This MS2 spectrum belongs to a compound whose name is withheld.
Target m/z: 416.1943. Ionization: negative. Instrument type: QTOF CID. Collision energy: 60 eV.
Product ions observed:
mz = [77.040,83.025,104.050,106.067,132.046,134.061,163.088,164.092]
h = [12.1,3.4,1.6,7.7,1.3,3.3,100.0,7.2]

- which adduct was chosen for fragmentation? [M+HCOO]-
- Which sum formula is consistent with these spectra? C19H25N5O3
- Candidate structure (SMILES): O=C(NCC(=O)NCc1ccccc1)NC1CCOC(c2ccnn2C)C1
